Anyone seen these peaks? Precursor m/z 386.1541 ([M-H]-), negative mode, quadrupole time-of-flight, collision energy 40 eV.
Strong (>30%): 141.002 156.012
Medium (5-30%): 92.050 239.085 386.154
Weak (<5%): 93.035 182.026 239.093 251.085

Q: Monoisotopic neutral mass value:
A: 387.1617
Q: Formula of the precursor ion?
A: C20H24N3O3S-
Q: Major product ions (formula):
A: 239.085 C11H15N2O2S-, 156.012 C6H6NO2S-, 141.002 C6H5O2S-, 92.050 C6H6N-
Q: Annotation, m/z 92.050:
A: C6H6N-
Q: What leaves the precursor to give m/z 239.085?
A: C9H9NO
Q: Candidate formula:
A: C20H25N3O3S
Q: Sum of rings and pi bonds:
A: 10
Q: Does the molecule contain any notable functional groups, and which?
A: amide, tertiary amine, sulfonamide, benzene ring, piperidine
Q: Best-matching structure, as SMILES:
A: c1(S(=O)(=O)NC2CCN(CC(=O)NCc3ccccc3)CC2)ccccc1
